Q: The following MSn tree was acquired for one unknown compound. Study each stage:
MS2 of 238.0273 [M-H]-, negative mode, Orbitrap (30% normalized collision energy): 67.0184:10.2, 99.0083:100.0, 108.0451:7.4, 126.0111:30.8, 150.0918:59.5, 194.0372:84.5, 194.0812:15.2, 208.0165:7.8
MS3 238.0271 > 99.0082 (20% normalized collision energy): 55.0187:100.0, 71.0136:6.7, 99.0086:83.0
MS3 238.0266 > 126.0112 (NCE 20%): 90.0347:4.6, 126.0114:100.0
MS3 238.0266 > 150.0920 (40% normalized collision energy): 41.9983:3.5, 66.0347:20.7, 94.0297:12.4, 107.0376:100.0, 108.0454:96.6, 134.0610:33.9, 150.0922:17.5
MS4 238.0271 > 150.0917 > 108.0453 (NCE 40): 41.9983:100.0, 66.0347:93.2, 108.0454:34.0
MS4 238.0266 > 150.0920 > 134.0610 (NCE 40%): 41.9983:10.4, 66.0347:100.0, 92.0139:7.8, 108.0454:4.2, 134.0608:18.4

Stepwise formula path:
C11H9ClNO3- -(C7H6ClN)-> C4H3O3-
C11H9ClNO3- -(C5H4O3)-> C6H5ClN-
{"formula": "C11H10ClNO3", "smiles": "O=C(O)C1CC(=O)N(c2cccc(Cl)c2)C1"}
